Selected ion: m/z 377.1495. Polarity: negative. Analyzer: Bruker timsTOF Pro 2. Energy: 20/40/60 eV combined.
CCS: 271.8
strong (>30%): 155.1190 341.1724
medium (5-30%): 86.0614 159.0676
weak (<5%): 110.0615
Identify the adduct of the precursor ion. [M+Cl]-. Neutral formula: C17H22N6O2. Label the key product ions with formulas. 341.1724 C17H21N6O2-; 155.1190 C8H15N2O-; 86.0614 C4H8NO-. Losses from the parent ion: ClH (hydrogen chloride) to 341.1724. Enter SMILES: CCNC(=O)C1CCCN(C(=O)Nc2ccc(-n3cccn3)nc2)C1.
